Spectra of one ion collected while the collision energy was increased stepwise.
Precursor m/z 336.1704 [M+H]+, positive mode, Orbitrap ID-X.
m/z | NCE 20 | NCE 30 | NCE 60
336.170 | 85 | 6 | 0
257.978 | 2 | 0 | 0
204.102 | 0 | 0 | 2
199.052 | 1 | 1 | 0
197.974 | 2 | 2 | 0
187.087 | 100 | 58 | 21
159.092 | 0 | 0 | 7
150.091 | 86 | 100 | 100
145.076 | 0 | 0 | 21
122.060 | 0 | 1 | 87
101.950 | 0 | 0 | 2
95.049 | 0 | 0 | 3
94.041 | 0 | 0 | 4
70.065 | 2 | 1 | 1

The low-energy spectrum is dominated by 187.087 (C11H11N2O+), the high-energy spectrum by 150.091 (C9H12NO+).
- Major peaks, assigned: 187.087 C11H11N2O+; 150.091 C9H12NO+; 145.076 C9H9N2+; 122.060 C7H8NO+
- Predicted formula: C20H21N3O2
- Output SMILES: c1(N2CC(c3nc4ccc(C)cc4[nH]3)CC2=O)ccc(OCC)cc1
